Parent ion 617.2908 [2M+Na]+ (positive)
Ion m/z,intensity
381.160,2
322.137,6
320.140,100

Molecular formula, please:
C14H23N3O2S
Fragment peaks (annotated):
320.140 C14H23N3NaO2S+
MS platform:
Bruker timsTOF Pro 2
Collision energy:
20 eV
Collision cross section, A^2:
254.5
